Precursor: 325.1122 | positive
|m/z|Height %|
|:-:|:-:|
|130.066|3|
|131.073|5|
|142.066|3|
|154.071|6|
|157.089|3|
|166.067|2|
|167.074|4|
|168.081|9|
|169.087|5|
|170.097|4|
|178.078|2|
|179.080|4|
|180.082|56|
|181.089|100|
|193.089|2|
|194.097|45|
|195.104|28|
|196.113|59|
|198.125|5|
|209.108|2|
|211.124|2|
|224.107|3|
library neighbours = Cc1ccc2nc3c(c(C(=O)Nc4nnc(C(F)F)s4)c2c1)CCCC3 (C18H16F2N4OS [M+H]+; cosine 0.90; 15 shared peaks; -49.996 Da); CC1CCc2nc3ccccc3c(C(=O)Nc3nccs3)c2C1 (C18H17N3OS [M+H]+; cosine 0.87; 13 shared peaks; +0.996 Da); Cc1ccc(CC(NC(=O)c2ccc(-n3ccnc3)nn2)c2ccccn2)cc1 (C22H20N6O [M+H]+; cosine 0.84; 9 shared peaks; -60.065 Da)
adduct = [M+H]+
formula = C17H16N4OS
rdbe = 12
smiles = Cc1ccc2nc3c(c(C(=O)Nc4nncs4)c2c1)CCCC3
instrument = Bruker timsTOF Pro 2
collision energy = 60 eV
ccs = 177.1
